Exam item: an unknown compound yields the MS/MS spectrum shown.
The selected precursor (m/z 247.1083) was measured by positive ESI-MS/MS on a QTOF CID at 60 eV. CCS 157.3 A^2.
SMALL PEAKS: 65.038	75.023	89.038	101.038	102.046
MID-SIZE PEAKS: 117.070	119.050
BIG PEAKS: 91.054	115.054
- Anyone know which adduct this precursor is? [M+H]+
- What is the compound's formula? C13H14N2O3
- Which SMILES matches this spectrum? Cc1ccc(-c2cnc(CNC(=O)CO)o2)cc1
